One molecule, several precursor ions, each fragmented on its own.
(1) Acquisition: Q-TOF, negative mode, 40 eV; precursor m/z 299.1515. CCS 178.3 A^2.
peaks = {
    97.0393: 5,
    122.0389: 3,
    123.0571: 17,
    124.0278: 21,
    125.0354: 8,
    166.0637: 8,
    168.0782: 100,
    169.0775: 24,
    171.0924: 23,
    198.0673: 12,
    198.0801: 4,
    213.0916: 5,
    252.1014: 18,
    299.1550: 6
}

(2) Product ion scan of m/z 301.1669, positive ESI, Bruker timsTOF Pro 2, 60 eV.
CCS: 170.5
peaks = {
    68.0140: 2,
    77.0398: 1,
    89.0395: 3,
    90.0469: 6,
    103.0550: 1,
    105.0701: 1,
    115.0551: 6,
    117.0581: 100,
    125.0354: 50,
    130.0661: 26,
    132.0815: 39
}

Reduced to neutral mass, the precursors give 300.1588 from 299.1515 as [M-H]-, 300.1596 from 301.1669 as [M+H]+.
{"formula": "C16H20N4O2", "fragments": "from the [M+H]+ precursor, 132.0815 C9H10N+, 130.0661 C9H8N+, 125.0354 C5H5N2O2+, 117.0581 C8H7N+, 115.0551 C9H7+", "smiles": "CCN(C(=O)c1cc(O)n(C)n1)C1CCCc2cccnc21"}
